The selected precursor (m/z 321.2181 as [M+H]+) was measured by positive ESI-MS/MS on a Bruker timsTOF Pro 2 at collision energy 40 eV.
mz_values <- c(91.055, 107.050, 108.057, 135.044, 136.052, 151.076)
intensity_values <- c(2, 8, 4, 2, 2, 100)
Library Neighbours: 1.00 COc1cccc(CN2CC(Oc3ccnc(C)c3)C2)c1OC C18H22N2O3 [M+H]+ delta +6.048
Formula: C18H28N2O3
Smiles: c1(OC)ccc(CNCCC(=O)NC2CCCCC2)cc1OC
